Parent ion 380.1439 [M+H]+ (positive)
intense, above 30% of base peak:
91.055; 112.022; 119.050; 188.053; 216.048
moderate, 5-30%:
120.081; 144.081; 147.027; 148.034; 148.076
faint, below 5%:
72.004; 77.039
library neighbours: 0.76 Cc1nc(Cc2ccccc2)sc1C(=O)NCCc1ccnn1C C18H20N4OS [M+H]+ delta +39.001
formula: C21H21N3O2S
rdbe: 13
smiles: CNC(=O)c1cccc(CNC(=O)c2sc(Cc3ccccc3)nc2C)c1
instrument: Bruker timsTOF Pro 2
collision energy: 60 eV
ccs: 185.8
